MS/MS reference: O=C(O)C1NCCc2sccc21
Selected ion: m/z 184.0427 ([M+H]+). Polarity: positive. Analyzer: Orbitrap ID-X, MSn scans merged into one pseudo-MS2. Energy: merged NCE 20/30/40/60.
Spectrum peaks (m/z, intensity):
184.0428 41
155.0161 41
138.0371 100
137.0055 43
136.0214 5
127.0211 6
111.0262 28
109.0105 50
99.0261 14
95.0490 3
94.0650 7
68.9792 5
67.0541 8
65.0385 36
55.0541 5
44.9793 6
